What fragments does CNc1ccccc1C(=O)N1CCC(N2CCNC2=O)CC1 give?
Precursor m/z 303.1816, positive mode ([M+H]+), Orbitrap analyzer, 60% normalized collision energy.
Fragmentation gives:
57.070:21[C4H9+] 79.054:13[C6H7+] 91.054:19[C7H7+] 106.065:34[C7H8N+] 109.039:18[C5H5N2O+] 109.076:15[C6H9N2+] 116.049:14[C8H6N+] 122.071:14[C6H8N3+] 132.080:14[C9H10N+] 134.060:100[C8H8NO+] 137.071:76[C7H9N2O+]
